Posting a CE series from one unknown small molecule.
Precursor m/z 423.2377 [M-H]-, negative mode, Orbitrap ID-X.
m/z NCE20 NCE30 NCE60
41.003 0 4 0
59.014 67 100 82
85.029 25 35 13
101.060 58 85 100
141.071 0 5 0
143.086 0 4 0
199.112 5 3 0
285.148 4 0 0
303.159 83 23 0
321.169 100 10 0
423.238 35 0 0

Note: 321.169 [C18H25O5-] is the top peak at low CE, replaced by 101.060 [C5H9O2-] once the energy is high.
Q: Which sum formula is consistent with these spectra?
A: C23H36O7
Q: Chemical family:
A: Hydroxy acids and derivatives / Medium-chain hydroxy acids and derivatives
Q: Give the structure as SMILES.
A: CCC(C)C(=O)OC1CC(O)C=C2C=CC(C)C(CCC(O)CC(O)CC(=O)O)C21
Q: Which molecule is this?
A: pravastatin
Q: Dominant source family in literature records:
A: Trichocomaceae
